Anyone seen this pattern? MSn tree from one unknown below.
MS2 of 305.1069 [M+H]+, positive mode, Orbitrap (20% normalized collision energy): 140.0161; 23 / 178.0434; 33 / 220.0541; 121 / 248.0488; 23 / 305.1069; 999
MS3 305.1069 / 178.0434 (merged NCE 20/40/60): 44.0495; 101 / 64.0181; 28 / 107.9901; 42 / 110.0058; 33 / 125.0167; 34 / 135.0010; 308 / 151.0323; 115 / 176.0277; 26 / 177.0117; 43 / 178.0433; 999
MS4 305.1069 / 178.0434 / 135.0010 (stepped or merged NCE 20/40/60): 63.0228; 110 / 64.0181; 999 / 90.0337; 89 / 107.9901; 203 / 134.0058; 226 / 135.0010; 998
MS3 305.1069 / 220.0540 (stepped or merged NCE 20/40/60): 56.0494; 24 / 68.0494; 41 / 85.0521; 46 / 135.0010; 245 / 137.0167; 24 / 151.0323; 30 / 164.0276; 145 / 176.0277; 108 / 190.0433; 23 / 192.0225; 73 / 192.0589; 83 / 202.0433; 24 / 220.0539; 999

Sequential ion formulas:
C14H17N4O2S+, minus C6H9NO2 gives C8H8N3S+, minus C2H5N gives C6H3N2S+
C14H17N4O2S+, minus C4H7NO gives C10H10N3OS+
1. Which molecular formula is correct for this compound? C14H16N4O2S
2. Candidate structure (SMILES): O=C(NC1CC1)C1CN(c2ncnc3sccc23)CCO1
